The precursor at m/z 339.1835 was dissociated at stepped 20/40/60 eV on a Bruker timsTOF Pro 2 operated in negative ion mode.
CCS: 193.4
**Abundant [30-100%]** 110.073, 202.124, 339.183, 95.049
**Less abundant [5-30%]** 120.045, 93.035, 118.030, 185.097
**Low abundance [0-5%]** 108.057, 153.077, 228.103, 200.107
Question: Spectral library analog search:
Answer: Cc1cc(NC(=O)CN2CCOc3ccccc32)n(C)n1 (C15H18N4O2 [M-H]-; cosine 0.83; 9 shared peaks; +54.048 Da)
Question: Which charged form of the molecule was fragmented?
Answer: [M-H]-
Question: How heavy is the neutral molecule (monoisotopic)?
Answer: 340.1899
Question: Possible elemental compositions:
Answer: C19H24N4O2 (+2.5 ppm), C15H29FO7 (+3.1 ppm), C13H26F2N4O4 (-4.2 ppm), C11H28N6O4S (+4.4 ppm); 37 CHNOPSFCl formulas within 10 ppm
Question: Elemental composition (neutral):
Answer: C19H24N4O2
Question: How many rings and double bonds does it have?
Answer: 10
Question: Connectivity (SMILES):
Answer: Cc1cc(NC(=O)NC2CC3(CCCC3)Oc3ccccc32)n(C)n1
